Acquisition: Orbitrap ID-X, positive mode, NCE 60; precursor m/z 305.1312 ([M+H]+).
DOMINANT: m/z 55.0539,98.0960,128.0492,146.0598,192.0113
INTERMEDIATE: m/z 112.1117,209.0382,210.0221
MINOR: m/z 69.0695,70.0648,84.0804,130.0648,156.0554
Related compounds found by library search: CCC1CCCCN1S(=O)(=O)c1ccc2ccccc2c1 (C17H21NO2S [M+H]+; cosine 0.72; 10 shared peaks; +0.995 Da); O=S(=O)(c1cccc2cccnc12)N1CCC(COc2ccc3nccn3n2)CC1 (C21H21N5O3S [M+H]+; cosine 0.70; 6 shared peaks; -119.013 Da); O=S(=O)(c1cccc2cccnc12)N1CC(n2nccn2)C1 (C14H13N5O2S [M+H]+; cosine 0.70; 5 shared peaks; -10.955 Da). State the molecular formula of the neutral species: C16H20N2O2S. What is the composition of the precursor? C16H21N2O2S+. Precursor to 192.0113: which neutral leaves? C7H15N. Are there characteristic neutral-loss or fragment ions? 84.0804 = tetrahydropyridinium (piperidine type). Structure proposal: CC1CCCC(C)N1S(=O)(=O)c1cccc2cccnc12.
